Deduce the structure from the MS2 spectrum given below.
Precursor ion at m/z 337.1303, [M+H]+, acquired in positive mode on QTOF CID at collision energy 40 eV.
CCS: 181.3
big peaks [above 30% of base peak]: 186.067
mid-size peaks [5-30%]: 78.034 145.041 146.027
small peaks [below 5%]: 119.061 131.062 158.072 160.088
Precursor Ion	C18H17N4O3+
Fragments	186.067 C10H8N3O+; 78.034 C5H4N+
Formula	C18H16N4O3
Groups	ester; amide; methoxy; benzene ring; pyridine; pyrazole
Smiles	c1(NC(=O)c2cnn(-c3ccccn3)c2C)ccccc1C(=O)OC
